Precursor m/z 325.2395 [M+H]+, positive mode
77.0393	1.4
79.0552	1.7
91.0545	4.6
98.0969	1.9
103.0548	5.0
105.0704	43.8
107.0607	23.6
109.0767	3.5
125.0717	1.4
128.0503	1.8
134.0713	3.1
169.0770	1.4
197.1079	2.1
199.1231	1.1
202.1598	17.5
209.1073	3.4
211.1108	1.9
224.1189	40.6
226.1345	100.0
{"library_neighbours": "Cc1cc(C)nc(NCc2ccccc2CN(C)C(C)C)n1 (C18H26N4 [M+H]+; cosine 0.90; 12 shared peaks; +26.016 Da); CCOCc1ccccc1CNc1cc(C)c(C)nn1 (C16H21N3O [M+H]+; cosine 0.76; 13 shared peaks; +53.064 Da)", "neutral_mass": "324.2314", "formula": "C20H28N4", "precursor_ion": "C20H29N4+", "diagnostic_ions": "91.0545 = benzyl/tropylium", "smiles": "C(c1ccccc1CNc1nc(C)cc(C)n1)N1CCCCCC1", "instrument": "Bruker timsTOF Pro 2", "collision_energy": "40 eV", "ccs": "176.5"}
